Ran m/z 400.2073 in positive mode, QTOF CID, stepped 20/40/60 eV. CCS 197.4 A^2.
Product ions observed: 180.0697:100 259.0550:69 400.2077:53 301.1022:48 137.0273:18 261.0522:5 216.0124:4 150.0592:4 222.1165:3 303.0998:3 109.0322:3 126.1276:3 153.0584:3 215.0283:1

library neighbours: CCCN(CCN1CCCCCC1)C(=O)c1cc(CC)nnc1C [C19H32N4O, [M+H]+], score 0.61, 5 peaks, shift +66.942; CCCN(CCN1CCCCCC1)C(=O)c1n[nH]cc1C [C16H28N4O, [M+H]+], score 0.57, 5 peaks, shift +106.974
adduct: [M+H]+
candidate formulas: C19H30FN3O3S (+2.1 ppm), C11H26FN9O6 (+2.5 ppm), C16H29ClF3N5O (-3.1 ppm), C18H29F4NO4 (-8.1 ppm), C17H30N5O4P (-8.8 ppm); 73 CHNOPSFCl formulas within 10 ppm
formula: C19H30FN3O3S
precursor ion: C19H31FN3O3S+
fragments: 301.1022 C13H18FN2O3S+; 259.0550 C10H12FN2O3S+; 216.0124 C8H7FNO3S+
groups: amide, tertiary amine, aniline nitrogen, sulfonamide, benzene ring, aryl fluoride
smiles: CC(C)N(CCN1CCCCCC1)C(=O)c1ccc(F)c(NS(C)(=O)=O)c1
